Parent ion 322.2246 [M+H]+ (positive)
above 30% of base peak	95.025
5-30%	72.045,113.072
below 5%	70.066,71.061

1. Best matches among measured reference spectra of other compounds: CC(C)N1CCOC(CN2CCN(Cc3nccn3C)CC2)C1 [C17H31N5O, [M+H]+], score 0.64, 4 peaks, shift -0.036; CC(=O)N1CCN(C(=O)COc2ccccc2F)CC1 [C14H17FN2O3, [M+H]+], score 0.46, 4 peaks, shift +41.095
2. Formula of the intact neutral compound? C16H27N5O2
3. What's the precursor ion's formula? C16H28N5O2+
4. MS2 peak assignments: 113.072 C5H9N2O+, 95.025 C4H3N2O+, 72.045 C3H6NO+
5. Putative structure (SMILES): CCC(CC)n1nccc1C(=O)N1CCN(C(=O)N(C)C)CC1
6. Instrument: Bruker timsTOF Pro 2
7. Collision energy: 60 eV
8. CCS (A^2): 174.1
